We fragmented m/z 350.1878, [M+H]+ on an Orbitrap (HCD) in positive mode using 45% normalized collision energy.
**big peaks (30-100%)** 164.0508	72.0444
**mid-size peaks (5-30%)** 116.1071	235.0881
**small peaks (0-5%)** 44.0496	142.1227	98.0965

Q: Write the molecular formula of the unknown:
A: C18H24FN3O3
Q: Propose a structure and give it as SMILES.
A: CC1(C)CN(CCNC(=O)C2CC(=O)Nc3cc(F)ccc32)CCO1
